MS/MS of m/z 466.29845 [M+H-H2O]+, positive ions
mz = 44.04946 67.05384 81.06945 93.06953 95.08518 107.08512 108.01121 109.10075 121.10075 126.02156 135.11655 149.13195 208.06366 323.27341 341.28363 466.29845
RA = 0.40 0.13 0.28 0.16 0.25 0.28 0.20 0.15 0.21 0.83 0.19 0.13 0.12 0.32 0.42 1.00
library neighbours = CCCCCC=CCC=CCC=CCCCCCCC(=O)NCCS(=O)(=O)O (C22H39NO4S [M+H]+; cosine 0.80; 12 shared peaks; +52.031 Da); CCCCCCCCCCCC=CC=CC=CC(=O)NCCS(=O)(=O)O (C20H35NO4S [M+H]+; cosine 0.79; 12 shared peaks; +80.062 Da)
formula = C26H45NO5S
np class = Terpenoids / Steroids / Cholane steroids
groups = amide, alcohol, sulfonic acid, steroid-type tetracycle
smiles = CC(CCC(=O)NCCS(=O)(=O)O)C1CCC2C3CCC4CC(O)CCC4(C)C3CCC12C
name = Taurolithocholic acid
main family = Hominidae
instrument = Orbitrap ID-X, MSn scans merged into one pseudo-MS2
collision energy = stepped or merged NCE 20/30/40/60
